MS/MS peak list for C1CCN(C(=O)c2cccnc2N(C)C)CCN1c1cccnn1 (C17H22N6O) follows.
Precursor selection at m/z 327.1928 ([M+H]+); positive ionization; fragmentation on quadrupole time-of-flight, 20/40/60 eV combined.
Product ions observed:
Intense (30-100%) at m/z 327.1932 149.0718.
Moderate (5-30%) at m/z 121.0767 94.0653 92.0498 78.0340.
Faint (0-5%) at m/z 122.0608 104.0502 80.0497.
CCS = 165.5
